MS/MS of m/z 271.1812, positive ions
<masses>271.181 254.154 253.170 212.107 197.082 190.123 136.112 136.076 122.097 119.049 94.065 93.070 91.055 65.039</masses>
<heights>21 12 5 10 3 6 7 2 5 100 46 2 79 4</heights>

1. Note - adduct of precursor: [M+H]+
2. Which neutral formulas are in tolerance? C17H22N2O (+2.6 ppm), C12H22F4N2 (+7.4 ppm), C14H26N2OS (-9.8 ppm); 11 CHNOPSFCl formulas within 10 ppm
3. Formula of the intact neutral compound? C17H22N2O
4. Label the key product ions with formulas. 254.154 C17H20NO+, 253.170 C17H21N2+, 190.123 C12H16NO+, 136.112 C9H14N+, 122.097 C8H12N+, 119.049 C8H7O+, 94.065 C6H8N+, 91.055 C7H7+
5. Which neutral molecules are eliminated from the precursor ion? H3N (ammonia) to 254.154, H2O (water) to 253.170
6. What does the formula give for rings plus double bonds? 8
7. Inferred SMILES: Cc1cccc(C(=O)NC(C)CCc2cccn2C)c1
8. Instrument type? Bruker timsTOF Pro 2
9. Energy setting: stepped 20/40/60 eV
10. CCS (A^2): 165.9
